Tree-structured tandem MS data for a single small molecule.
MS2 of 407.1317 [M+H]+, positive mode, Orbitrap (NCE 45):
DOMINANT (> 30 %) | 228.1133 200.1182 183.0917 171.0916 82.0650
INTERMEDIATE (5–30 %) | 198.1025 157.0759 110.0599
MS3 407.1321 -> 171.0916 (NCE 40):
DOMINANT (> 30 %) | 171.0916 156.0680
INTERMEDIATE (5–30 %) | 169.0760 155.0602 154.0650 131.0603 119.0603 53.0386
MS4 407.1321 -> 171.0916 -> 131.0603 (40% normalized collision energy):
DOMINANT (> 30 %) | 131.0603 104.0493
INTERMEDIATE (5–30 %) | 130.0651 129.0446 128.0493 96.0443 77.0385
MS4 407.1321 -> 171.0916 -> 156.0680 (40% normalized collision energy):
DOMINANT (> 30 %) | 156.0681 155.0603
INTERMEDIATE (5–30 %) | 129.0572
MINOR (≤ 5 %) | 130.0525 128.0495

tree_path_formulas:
C22H17F2N4O2+ -(C11H6F2N2O2)-> C11H11N2+ -(C3H4)-> C8H7N2+
C22H17F2N4O2+ -(C11H6F2N2O2)-> C11H11N2+ -(CH3)-> C10H8N2+
FORMULA	C22H16F2N4O2
SMILES	N(C(=O)C(=O)N1CC=C(c2c[nH]c3ncccc23)CC1)c1c(F)cc(C#C)cc1F
